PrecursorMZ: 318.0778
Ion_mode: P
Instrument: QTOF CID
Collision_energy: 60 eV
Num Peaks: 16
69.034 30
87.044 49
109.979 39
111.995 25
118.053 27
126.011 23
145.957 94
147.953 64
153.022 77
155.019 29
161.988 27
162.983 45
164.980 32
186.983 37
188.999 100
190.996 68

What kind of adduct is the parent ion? [M+H]+
exact_mass_neutral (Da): 317.0698
State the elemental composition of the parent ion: C13H18Cl2N3O2+
Which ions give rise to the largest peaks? 188.999 C7H7Cl2N2+, 162.983 C5H5Cl2N2+, 153.022 C7H6ClN2+, 145.957 C5H2Cl2N+, 87.044 C4H7O2+
Seeing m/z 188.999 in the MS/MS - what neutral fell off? C6H11NO2
Formula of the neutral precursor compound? C13H17Cl2N3O2
Elucidated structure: O=C(O)CCCN1CCN(c2ncc(Cl)cc2Cl)CC1
